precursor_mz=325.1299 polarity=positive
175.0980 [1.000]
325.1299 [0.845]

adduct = [M+H]+
formula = C17H16N4O3
groups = amide; phenol; methoxy; benzene ring; pyridine; imidazole
smiles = COc1ccc(O)c(C(=O)NCc2ccc(-n3ccnc3)nc2)c1
instrument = Orbitrap ID-X
collision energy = 20% (normalized)
